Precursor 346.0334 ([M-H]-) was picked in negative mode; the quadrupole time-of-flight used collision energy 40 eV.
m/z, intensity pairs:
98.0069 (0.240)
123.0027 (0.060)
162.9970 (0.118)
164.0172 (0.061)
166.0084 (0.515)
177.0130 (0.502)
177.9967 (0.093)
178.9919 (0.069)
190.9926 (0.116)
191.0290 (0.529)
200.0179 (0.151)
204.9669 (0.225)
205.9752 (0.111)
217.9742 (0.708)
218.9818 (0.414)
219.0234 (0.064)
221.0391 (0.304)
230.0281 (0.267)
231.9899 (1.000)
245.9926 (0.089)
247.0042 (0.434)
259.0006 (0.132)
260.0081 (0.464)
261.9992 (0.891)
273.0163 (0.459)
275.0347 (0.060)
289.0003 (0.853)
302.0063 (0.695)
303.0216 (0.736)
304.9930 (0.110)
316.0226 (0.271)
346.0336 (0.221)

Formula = C15H13N3O3S2
Smiles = Cc1nscc1C(=O)Nc1nc2cc3c(cc2s1)OCCCO3
